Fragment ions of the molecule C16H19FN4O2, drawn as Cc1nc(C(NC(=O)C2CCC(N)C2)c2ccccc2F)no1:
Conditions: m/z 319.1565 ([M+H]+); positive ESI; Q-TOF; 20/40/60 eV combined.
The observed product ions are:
Medium (5-30%): 67.055 69.070 84.081 95.030 120.038 122.041 124.056 208.089 319.157 | Tall (above 30% of base peak): 112.076 149.052 150.037 191.062
Ion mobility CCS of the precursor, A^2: 179.7
